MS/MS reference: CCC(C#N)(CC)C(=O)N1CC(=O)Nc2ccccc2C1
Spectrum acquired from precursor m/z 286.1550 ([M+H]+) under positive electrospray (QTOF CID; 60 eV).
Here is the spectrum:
major, over 30% at m/z 106.0659.
moderate, 5 to 30% at m/z 77.0396; 79.0553; 91.0554.
minor, up to 5% at m/z 78.0348; 80.0503; 89.0393; 96.0818; 116.0497; 117.0578; 118.0655; 132.0448.
